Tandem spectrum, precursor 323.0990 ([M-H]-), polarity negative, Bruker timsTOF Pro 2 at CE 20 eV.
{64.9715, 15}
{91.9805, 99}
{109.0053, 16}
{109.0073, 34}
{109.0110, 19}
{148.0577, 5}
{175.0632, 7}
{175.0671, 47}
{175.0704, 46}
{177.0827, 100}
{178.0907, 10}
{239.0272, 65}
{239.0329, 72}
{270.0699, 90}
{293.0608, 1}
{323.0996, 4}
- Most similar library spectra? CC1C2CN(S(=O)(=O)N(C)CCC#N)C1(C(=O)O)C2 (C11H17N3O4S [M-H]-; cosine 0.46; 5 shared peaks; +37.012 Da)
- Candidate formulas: C15H23Cl2FO2 (+1.1 ppm), C14H17FN4O2S (+2.0 ppm), C17H22ClO2P (+5.2 ppm), C16H18ClFN2O2 (+6.8 ppm), C12H21ClN2O6 (-7.8 ppm); 63 CHNOPSFCl formulas within 10 ppm
- What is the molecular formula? C14H17FN4O2S
- Which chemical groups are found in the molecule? nitrile, sulfonamide, benzene ring, indole, aryl fluoride
- Can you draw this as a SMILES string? CN(CCC#N)S(=O)(=O)NCCc1c[nH]c2cc(F)ccc12
